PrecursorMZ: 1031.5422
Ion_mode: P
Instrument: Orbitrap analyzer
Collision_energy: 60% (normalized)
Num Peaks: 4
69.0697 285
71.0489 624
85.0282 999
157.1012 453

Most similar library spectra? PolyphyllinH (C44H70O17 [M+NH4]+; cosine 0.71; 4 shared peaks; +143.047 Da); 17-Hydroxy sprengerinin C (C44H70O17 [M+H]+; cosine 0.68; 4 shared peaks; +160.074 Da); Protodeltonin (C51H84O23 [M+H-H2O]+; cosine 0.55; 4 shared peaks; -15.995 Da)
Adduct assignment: [M+H-H2O]+
What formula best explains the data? C51H84O22
Which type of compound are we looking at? Steroids and steroid derivatives / Steroidal glycosides
Elucidated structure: CC(CCC1(O)OC2CC3C4CC=C5CC(OC6OC(CO)C(OC7OC(C)C(O)C(O)C7O)C(O)C6OC6OC(C)C(O)C(O)C6O)CCC5(C)C4CCC3(C)C2C1C)COC1OC(CO)C(O)C(O)C1O
Can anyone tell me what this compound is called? Protodioscin
Taxa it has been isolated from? Tribulus terrestris, Trigonella foenum-graecum and 22 more
